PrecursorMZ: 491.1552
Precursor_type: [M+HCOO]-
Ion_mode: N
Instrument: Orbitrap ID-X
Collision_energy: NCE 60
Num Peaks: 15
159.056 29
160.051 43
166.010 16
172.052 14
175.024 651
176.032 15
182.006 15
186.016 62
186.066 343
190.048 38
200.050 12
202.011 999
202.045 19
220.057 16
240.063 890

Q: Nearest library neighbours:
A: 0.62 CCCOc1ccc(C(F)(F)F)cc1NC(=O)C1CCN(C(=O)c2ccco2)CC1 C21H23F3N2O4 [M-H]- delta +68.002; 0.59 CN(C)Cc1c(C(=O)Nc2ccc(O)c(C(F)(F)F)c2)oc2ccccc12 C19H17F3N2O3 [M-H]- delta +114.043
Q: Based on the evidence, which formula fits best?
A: C22H21F3N4O3
Q: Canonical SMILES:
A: c1c(C(F)(F)F)ccc(OC)c1NC(=O)C1CCCN(c2ccc(-c3ccco3)nn2)C1
